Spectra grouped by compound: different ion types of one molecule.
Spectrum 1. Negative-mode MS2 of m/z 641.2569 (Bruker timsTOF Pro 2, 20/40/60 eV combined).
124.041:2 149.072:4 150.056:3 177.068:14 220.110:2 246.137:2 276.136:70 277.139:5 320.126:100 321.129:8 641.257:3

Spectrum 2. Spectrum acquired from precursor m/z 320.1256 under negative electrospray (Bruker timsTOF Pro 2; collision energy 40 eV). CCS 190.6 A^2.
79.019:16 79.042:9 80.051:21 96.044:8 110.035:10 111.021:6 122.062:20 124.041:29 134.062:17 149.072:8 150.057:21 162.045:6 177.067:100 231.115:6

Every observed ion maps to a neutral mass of 321.1321 from 641.2569 as [2M-H]-, 321.1329 from 320.1256 as [M-H]-.
{"formula": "C15H19N3O5", "fragments": "from the [M-H]- precursor, 177.067 C9H9N2O2-, 150.057 C8H8NO2-, 124.041 C6H6NO2-, 122.062 C7H8NO-, 80.051 C5H6N-", "smiles": "Cc1cc(C(=O)NC(C)c2nc(C(C)(C)C)no2)oc1C(=O)O", "name": "5-{[1-(3-tert-butyl-1,2,4-oxadiazol-5-yl)ethyl]carbamoyl}-3-methylfuran-2-carboxylic acid"}
